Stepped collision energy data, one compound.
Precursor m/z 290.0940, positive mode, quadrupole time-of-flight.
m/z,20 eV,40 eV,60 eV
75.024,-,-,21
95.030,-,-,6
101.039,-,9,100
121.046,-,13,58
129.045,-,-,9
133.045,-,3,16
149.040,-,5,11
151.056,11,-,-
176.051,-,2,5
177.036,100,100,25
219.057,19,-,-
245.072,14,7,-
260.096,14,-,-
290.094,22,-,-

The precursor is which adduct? [M+H]+
Write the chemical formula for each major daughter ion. 177.036 C10H6FO2+; 151.056 C9H8FO+; 149.040 C9H6FO+; 133.045 C9H6F+; 121.046 C8H6F+
Determine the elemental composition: C14H12FN3O3
Connectivity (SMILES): CCc1nonc1NC(=O)c1oc2ccc(F)cc2c1C
What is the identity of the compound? N-(4-ethyl-1,2,5-oxadiazol-3-yl)-5-fluoro-3-methyl-1-benzofuran-2-carboxamide
